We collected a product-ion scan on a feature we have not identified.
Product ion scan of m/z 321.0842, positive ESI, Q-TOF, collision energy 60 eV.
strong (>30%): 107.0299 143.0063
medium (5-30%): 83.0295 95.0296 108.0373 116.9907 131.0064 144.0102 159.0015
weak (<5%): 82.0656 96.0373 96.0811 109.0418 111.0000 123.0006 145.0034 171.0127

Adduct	[M+H]+
Formula	C13H18ClFN2O2S
Smiles	Fc1cc(Cl)c(S(=O)(=O)N2CCC(N)CC2C)cc1C
